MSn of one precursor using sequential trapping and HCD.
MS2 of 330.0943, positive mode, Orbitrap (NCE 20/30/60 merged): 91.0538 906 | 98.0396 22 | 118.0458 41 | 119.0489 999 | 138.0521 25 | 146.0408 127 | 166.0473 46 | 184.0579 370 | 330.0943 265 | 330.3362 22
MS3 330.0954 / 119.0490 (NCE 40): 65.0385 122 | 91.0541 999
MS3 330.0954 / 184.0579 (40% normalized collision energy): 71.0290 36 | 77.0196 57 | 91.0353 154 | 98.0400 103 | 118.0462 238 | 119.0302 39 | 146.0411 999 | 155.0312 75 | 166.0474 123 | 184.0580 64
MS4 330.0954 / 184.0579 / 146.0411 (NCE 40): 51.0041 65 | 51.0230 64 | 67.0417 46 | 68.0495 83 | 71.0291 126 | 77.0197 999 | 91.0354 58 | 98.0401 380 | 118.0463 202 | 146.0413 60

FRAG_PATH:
C15H15F3NO4+, minus C7H8F3NO3 gives C8H7O+
C15H15F3NO4+, minus C9H6O2 gives C6H9F3NO2+, minus FH3O gives C6H6F2NO+
Question: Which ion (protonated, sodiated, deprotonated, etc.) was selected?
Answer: [M+H]+
Question: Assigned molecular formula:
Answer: C15H14F3NO4
Question: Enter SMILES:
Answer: O=C(C1COc2ccccc21)N1CCC(C(=O)O)(C(F)(F)F)C1
